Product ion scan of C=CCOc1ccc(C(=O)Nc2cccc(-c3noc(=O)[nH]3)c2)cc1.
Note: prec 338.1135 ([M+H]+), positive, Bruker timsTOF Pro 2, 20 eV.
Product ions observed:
strong (>30%): 121.029 161.060 338.114
medium (5-30%): 107.050 135.081 160.051 174.103 204.041 294.124
weak (<5%): 133.064
CCS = 190.5
